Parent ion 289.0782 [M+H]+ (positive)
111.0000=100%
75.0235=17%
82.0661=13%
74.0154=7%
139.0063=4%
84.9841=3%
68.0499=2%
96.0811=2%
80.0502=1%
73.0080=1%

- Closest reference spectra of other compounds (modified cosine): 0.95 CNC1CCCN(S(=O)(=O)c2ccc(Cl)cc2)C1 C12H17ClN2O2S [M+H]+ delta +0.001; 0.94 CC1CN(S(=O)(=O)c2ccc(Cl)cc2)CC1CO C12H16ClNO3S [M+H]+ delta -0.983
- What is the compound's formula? C12H17ClN2O2S
- Which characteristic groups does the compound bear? secondary amine, sulfonamide, benzene ring, pyrrolidine, aryl chloride
- Compound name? {[1-(3-chlorobenzenesulfonyl)pyrrolidin-3-yl]methyl}(methyl)amine
- Predicted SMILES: CNCC1CCN(S(=O)(=O)c2cccc(Cl)c2)C1
- Instrument: Bruker timsTOF Pro 2
- Energy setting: 60 eV
- Collision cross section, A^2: 163.3
